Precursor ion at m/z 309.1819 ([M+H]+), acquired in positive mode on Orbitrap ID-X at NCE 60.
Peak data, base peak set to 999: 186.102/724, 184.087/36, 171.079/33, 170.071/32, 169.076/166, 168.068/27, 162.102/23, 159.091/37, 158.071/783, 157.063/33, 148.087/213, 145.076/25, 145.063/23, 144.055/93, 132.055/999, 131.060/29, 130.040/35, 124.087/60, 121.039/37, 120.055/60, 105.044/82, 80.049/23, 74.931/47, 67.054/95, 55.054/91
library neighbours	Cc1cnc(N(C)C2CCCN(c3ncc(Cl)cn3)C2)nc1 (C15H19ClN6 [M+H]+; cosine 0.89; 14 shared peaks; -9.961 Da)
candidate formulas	C13H25FN2O5 (-0.4 ppm), C17H20N6 (-1.0 ppm), C14H29FN2S2 (-3.2 ppm); 12 CHNOPSFCl formulas within 5 ppm
formula	C17H20N6
smiles	Cc1cnc(N(C)C2CCCN(c3ncccc3C#N)C2)nc1
